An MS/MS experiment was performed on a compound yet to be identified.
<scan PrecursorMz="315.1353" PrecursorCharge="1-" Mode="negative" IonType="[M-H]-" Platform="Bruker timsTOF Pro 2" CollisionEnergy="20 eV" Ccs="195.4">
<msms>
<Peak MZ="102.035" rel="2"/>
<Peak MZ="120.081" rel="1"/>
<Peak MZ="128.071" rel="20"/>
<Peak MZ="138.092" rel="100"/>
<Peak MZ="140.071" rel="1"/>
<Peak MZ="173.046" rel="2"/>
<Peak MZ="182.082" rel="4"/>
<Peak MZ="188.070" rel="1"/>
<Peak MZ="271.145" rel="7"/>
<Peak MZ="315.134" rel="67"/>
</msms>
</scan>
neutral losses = CO2 (carbon dioxide) to 271.145
formula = C17H20N2O4
smiles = C(=O)(O)C1(C)CCCN1Cc1cc(-c2ccc(OC)cc2)no1
